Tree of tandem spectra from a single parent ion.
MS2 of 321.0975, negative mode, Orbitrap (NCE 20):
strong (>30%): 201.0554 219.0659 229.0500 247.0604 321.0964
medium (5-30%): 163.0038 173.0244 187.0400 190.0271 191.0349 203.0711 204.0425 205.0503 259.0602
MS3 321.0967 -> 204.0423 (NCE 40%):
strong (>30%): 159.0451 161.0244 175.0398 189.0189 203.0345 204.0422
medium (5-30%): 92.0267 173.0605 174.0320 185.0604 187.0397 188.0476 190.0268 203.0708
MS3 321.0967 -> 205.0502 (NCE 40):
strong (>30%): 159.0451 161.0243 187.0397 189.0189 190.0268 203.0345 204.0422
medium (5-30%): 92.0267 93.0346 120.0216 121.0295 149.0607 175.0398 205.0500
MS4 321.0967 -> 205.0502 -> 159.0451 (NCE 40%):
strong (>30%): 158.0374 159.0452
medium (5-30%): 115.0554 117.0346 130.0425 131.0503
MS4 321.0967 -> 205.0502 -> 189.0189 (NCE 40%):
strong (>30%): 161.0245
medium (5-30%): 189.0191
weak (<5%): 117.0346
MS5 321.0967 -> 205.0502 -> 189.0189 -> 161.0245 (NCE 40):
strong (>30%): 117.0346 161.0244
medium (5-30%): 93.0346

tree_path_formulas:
C16H17O7- -(C5H9O3)-> C11H8O4-
C16H17O7- -(C5H8O3)-> C11H9O4- -(CH2O2)-> C10H7O2-
C16H17O7- -(C5H8O3)-> C11H9O4- -(CH4)-> C10H5O4- -(CO)-> C9H5O3-
adduct: [M-H]-
formula: C16H18O7
np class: Polyketides > Naphthalenes > Naphthoquinones
smiles: c12cccc(O)c1C(=O)C1(O)C(C)OC(CCO)CC1(O)C2=O
